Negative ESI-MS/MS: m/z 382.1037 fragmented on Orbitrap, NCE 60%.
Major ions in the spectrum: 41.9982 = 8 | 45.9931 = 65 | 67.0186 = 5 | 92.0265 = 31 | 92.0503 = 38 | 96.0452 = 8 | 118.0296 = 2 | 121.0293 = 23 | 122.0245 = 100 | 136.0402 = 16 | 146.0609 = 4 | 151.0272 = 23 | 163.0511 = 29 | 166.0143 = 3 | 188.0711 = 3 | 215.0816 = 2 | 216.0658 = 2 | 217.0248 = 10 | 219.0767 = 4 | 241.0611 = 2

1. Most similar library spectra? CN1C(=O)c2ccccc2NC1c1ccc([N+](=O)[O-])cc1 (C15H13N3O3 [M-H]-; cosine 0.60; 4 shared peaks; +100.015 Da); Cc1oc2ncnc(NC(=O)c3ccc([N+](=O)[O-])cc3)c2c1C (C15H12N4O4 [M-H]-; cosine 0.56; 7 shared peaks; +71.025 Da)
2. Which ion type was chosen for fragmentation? [M-H]-
3. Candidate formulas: C19H17N3O6 (-2.0 ppm), C10H24F2N3O6PS (+4.8 ppm), C15H18F5N3OS (+5.0 ppm); 67 CHNOPSFCl formulas within 5 ppm
4. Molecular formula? C19H17N3O6
5. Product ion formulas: 163.0511 C8H7N2O2-; 122.0245 C6H4NO2-; 121.0293 C7H5O2-; 92.0503 C6H6N-; 45.9931 NO2-
6. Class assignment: Benzoic acids and derivatives
7. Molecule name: 2-[[1-(4-nitrobenzoyl)pyrrolidine-2-carbonyl]amino]benzoic acid
8. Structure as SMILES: O=C(O)c1ccccc1NC(=O)C1CCCN1C(=O)c1ccc([N+](=O)[O-])cc1
